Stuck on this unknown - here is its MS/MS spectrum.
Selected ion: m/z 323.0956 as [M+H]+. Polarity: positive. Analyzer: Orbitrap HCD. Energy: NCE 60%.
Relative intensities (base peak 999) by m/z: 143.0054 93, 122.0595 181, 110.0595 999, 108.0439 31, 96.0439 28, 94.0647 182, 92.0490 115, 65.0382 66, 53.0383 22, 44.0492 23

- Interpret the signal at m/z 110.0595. C6H8NO+
- Which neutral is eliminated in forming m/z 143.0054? C9H12N2O2
- Provide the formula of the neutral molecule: C16H16ClFN2O2
- Rings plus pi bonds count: 9
- Functional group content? amide; methoxy; benzene ring; pyridine; aryl fluoride; aryl chloride
- Structure, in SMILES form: COc1ncccc1CN(C)C(=O)Cc1c(F)cccc1Cl
- Best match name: 2-(2-CHLORO-6-FLUOROPHENYL)-N-[(2-METHOXYPYRIDIN-3-YL)METHYL]-N-METHYLACETAMIDE
